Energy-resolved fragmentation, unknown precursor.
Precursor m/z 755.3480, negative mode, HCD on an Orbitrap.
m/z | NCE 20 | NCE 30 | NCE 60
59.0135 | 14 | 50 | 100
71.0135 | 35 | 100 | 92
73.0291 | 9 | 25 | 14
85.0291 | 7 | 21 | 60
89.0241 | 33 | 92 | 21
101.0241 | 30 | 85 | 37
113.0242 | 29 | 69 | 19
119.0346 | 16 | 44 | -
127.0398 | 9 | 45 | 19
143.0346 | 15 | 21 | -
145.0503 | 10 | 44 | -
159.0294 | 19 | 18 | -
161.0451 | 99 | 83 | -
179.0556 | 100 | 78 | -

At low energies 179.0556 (C6H11O6-) dominates the spectrum; 59.0135 (C2H3O2-) does so at high energies.
- Name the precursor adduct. [M+HCOO]-
- Assign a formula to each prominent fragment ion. 179.0556 C6H11O6-, 161.0451 C6H9O5-, 159.0294 C6H7O5-, 145.0503 C6H9O4-, 143.0346 C6H7O4-, 127.0398 C6H7O3-, 119.0346 C4H7O4-, 113.0242 C5H5O3-
- Which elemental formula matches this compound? C36H54O14
- Predicted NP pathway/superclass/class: Terpenoids > Steroids > Cardenolides
- Substance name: Boivinide A
- Write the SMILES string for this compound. O(C1OC(CO)C(O)C(O)C1O)C1C(C)OC(OC2CCC3(C=O)C(CCC4C3CCC3(C)C(C5=CC(=O)OC5)CCC43O)C2)C(O)C1OC
- Found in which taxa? Strophanthus boivinii, Apocynum cannabinum
